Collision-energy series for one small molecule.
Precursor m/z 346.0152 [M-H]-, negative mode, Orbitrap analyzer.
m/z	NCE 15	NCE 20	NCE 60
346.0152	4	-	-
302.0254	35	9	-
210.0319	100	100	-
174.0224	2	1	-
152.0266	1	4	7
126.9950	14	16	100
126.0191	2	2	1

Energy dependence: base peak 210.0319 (C10H9ClNO2-) at low CE -> 126.9950 (C6H4ClO-) at high CE.
Formula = C13H14ClNO6S
Smiles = O=C(O)C1CS(=O)(=O)CCN1C(=O)COc1ccccc1Cl
